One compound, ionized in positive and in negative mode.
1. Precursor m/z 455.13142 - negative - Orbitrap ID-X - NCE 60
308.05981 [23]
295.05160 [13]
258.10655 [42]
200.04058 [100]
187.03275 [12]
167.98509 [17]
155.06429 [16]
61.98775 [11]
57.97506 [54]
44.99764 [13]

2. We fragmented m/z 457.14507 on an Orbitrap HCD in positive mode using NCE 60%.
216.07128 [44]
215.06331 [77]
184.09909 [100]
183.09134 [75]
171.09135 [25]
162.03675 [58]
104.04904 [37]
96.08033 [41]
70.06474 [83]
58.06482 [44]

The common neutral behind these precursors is 456.1387 from 455.13142 as [M-H]-; 456.1378 from 457.14507 as [M+H]+.
1. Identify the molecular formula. C23H25ClN4O2S
2. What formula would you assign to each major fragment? from the [M+H]+ precursor, 216.07128 C12H12N2S+; 215.06331 C12H11N2S+; 96.08033 C6H10N+; 70.06474 C4H8N+; 58.06482 C3H8N+
3. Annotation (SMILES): COc1ccc(NC(=O)CSC2=NC3(CCN(C)CC3)N=C2c2ccccc2)cc1Cl
